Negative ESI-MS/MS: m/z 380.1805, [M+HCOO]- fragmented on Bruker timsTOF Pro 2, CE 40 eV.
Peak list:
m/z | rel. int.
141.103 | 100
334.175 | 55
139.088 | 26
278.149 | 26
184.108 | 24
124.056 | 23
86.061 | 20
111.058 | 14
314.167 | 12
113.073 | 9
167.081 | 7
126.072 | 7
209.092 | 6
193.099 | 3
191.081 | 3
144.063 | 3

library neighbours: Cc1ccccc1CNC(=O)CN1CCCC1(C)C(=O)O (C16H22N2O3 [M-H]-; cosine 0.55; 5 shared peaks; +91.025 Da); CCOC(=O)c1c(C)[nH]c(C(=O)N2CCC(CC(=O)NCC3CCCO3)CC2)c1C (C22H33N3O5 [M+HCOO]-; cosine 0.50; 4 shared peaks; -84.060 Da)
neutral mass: 335.1821
candidate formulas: C15H24F3N3O2 (+0.7 ppm), C12H25F4N3O3 (-2.7 ppm), C21H22FN3 (+7.5 ppm), C14H30N3O2PS (+7.9 ppm); 26 CHNOPSFCl formulas within 10 ppm
formula: C15H24F3N3O2
fragments: 334.175 C15H23F3N3O2-, 314.167 C15H22F2N3O2-, 278.149 C12H19F3N3O-, 184.108 C8H14N3O2-, 141.103 C7H13N2O-, 139.088 C7H11N2O-, 124.056 C7H7FN-, 86.061 C4H8NO-
neutral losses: CH2O2 (formic acid from the adduct) to 334.175
smiles: CCC(=O)N1CCC(NC(=O)NC2CCCC(C(F)(F)F)C2)C1
name: 3-(1-propanoylpyrrolidin-3-yl)-1-[3-(trifluoromethyl)cyclohexyl]urea
